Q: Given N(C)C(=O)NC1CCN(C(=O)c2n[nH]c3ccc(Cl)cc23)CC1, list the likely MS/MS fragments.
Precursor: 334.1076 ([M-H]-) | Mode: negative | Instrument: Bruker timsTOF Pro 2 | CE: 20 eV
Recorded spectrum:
334.107, int 702
303.066, int 1000
277.086, int 428
260.059, int 87
